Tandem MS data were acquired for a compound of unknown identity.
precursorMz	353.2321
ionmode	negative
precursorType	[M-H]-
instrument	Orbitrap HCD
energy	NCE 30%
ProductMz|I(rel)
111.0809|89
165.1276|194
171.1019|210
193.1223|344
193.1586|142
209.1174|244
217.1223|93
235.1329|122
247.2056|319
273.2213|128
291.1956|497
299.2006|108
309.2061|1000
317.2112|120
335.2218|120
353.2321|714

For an [M-H]- ion, the uncharged species has mass 353.2321 + 1.0073 = 354.2394 Da.
Only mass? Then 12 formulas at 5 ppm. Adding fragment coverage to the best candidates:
C14H35N4O4P -0.6 ppm, 57%
C13H31FN6O4 +0.8 ppm, 62%
C18H36F2O2S -2.9 ppm, 64%
C20H34O5 -3.5 ppm, 91%
Discriminating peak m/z 273.2213: C20H34O5 explains as C19H29O-; C18H36F2O2S has no candidate.
Consensus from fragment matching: C20H34O5 (-3.5 ppm error, RDBE 4).
Fragment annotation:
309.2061 C18H29O4-, loss of C2H4O
291.1956 C18H27O3-, loss of C2H6O2
273.2213 C19H29O-, loss of CH4O4
247.2056 C17H27O-, loss of C3H6O4
209.1174 C12H17O3-, loss of C8H16O2
193.1586 C13H21O-, loss of C7H12O4
193.1223 C12H17O2-, loss of C8H16O3
171.1019 C9H15O3-, loss of C11H18O2
165.1276 C11H17O-, loss of C9H16O4
Fragment-to-structure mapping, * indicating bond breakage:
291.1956 *CCCC=CCC1C(O)CC(O)C1C=CC(O)CCCC*
193.1223 *C=CC1C(O)CC(O)C1CC=CCC*
Class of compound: Lipids and lipid-like molecules > Fatty Acyls > Eicosanoids
Identified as (Z)-7-[(1R,3R,5S)-3,5-dihydroxy-2-[(E,3S)-3-hydroxyoct-1-enyl]cyclopentyl]hept-5-enoic acid (C20H34O5); SMILES: CCCCCC(O)C=CC1C(O)CC(O)C1CC=CCCCC(=O)O
